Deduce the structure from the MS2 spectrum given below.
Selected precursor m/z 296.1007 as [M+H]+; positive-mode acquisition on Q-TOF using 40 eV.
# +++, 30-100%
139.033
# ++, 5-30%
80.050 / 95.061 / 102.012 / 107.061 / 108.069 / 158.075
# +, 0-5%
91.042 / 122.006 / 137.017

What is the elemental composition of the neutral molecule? C12H17N5S2. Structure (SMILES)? CC(C)CNc1nnc(SCc2cccc(N)n2)s1.
